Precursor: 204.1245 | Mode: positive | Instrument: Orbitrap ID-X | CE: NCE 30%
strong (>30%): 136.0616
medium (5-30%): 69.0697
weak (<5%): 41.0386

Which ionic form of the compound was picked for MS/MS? [M+H]+. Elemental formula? C10H13N5. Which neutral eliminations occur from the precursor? C5H8 (isoprene (C5H8)) to 136.0616. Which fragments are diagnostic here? 136.0616 = protonated adenine, 69.0697 = prenyl cation. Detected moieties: imidazole, pyrimidine, prenyl. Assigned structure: CC(C)=CCn1cnc(N)c2ncnc1-2. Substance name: Triacanthine.
